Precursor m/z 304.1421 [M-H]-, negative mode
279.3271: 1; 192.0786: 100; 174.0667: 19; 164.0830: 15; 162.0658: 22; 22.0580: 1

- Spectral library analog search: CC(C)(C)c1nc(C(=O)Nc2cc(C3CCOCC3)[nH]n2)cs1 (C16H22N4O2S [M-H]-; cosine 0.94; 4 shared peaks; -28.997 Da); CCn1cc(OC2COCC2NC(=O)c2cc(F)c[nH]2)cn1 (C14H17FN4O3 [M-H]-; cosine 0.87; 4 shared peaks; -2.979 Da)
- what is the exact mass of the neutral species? 305.1488
- Formulas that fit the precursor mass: C14H19N5O3 (+1.9 ppm), C12H24N3O4P (-3.5 ppm), C12H16FN9 (-6.2 ppm); 19 CHNOPSFCl formulas within 10 ppm
- So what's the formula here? C14H19N5O3
- Assign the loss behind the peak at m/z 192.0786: C5H8N2O
- Moieties: amide; pyrazole
- Putative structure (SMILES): CCn1cc(OC2COCC2NC(=O)c2n[nH]cc2C)cn1
- Instrument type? Bruker timsTOF Pro 2
- Collision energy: 20 eV
- CCS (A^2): 176.9
